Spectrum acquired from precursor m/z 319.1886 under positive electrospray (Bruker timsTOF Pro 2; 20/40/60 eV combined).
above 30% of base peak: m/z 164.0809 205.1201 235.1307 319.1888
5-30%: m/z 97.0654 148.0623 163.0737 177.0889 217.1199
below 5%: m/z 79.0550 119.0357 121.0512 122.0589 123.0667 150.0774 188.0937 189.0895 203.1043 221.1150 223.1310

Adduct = [M+H]+
Formula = C15H22N6O2
Smiles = C1CCOCC12CN(c1nc(N)c3cnn(C)c3n1)CC(C)O2
Name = 1-methyl-6-{2-methyl-1,8-dioxa-4-azaspiro[5.5]undecan-4-yl}-1H-pyrazolo[3,4-d]pyrimidin-4-amine
